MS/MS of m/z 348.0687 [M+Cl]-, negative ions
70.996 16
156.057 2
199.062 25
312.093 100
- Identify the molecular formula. C15H15N5OS
- State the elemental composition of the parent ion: C15H15ClN5OS-
- Functional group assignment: amide; benzene ring; thiazole
- Annotated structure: Cc1nc(-c2cccc(NC(=O)c3sc(C)nc3C)c2)n[nH]1
- Instrument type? Orbitrap ID-X
- CE: NCE 15/20/60 merged
